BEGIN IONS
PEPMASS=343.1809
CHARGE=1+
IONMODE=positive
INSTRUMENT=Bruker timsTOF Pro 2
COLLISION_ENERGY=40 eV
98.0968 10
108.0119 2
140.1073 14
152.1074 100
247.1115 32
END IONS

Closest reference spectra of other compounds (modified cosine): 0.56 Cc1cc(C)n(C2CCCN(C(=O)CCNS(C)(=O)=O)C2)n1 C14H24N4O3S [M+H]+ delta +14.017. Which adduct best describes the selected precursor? [M+H]+. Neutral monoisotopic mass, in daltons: 342.1726. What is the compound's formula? C15H26N4O3S. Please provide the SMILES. Cc1cc(C)n(CC2CCCCN2C(=O)CCNS(C)(=O)=O)n1.
